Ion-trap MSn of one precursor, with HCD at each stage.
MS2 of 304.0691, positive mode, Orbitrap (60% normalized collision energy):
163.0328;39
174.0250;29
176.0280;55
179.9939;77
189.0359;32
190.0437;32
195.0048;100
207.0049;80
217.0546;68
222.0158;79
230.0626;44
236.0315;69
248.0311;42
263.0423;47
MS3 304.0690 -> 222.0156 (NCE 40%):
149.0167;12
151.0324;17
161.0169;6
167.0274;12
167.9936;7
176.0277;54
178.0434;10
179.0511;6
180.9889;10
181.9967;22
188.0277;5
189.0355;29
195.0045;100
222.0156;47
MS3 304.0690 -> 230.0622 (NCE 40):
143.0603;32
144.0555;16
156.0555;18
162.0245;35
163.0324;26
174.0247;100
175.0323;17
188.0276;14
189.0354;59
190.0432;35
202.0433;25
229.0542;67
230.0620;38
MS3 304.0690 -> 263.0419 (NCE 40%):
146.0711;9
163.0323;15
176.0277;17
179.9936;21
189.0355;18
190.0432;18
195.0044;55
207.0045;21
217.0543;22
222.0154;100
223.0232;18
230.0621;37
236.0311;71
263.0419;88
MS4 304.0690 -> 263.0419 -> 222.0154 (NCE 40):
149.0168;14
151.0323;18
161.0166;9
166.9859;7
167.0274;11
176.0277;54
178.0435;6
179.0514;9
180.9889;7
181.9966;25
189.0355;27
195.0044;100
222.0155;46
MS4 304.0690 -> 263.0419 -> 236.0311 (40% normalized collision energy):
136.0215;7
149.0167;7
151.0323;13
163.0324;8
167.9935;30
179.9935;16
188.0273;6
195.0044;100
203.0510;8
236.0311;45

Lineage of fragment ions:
C13H14N5S2+ -(C2H3N)-> C11H11N4S2+ -(C2H3N)-> C9H8N3S2+
C13H14N5S2+ -(C2H3N)-> C11H11N4S2+ -(CHN)-> C10H10N3S2+
- Adduct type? [M+H]+
- What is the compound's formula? C13H13N5S2
- In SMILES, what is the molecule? s1cc(-c2cccc(-c3csc(NC)n3)n2)nc1NC
